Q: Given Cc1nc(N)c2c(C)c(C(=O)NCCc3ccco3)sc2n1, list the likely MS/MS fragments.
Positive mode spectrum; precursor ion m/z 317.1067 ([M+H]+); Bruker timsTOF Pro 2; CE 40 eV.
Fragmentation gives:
"206.0391","100.0" C9H8N3OS+
"179.0519","89.9"
"178.0443","48.7" C8H8N3S+
"137.0176","45.5"
"95.0493","33.1" C6H7O+
"163.0332","20.2" C8H7N2S+
"165.0124","14.9"
"223.0665","13.5" C9H11N4OS+
"67.0546","9.2" C5H7+
"235.0665","8.0" C10H11N4OS+
"193.0683","7.8"
"317.1052","7.1" C15H17N4O2S+
"300.0791","6.7" C15H14N3O2S+
"208.0360","4.7"
"139.0325","3.8"
"162.0253","3.7" C8H6N2S+
"218.0390","3.2" C10H8N3OS+
"138.0378","2.9"
"271.0532","2.3" C14H11N2O2S+
Ion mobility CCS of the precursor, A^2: 176.9
